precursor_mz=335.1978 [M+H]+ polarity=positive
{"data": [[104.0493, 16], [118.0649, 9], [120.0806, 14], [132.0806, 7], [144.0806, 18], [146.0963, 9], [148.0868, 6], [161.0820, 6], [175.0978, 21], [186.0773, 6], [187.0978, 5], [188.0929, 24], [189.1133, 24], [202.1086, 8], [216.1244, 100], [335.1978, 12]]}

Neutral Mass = 334.1906
Candidate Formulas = C19H22N6 (-0.2 ppm), C16H31FN2S2 (-2.2 ppm), C8H25ClF2N10 (-4.5 ppm); 14 CHNOPSFCl formulas within 5 ppm
Formula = C19H22N6
Fragments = 216.1244 C11H14N5+; 188.0929 C9H10N5+; 175.0978 C9H11N4+; 146.0963 C10H12N+; 144.0806 C10H10N+; 120.0806 C8H10N+; 118.0649 C8H8N+; 104.0493 C7H6N+
Groups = aniline nitrogen, benzene ring, piperazine, pyrimidine
Smiles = c1ccc(N2CCN(c3c4c(nc5ncnn35)CCCC4)CC2)cc1
Instrument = Orbitrap ID-X
Collision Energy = NCE 60%
